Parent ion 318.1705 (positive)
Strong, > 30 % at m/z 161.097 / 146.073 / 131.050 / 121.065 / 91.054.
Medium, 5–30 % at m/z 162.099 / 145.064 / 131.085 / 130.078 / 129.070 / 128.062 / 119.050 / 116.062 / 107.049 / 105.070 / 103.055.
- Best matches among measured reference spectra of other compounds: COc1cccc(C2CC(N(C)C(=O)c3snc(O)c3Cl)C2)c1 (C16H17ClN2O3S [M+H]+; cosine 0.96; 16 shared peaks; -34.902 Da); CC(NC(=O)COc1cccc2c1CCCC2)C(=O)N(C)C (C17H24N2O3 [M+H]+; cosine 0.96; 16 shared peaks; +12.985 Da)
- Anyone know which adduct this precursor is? [M+H]+
- Deduce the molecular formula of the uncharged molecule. C18H23NO4
- Assign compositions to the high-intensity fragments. 161.097 C11H13O+; 146.073 C10H10O+; 131.050 C9H7O+; 121.065 C8H9O+; 91.054 C7H7+
- Predicted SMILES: COc1ccc2c(c1)CCCC2CC(=O)N1CCC(C(=O)O)C1
- Instrument: Bruker timsTOF Pro 2
- CE: 60 eV
- Collision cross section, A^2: 174.2
